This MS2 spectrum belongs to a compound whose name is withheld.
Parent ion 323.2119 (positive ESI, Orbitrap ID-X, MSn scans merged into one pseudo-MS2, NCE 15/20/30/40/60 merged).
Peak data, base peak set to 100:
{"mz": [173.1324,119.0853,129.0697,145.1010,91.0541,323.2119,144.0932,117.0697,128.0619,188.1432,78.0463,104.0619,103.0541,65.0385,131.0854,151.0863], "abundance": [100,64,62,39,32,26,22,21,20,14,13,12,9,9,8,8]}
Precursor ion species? [M+H]+
Empirical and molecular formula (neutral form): C21H26N2O
Resolved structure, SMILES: c1(CC(C)(C)C=NNC(=O)Cc2ccccc2)ccc(CC)cc1
